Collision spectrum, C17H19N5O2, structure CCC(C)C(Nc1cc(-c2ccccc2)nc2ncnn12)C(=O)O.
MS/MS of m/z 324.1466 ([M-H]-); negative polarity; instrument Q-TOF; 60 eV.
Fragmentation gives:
SHORT (≤ 5 %):
92.025	66.010	65.015	210.080	143.062	220.064	153.046
MEDIUM (5–30 %):
222.079	83.036
TALL (> 30 %):
195.068	168.057
CCS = 182.3
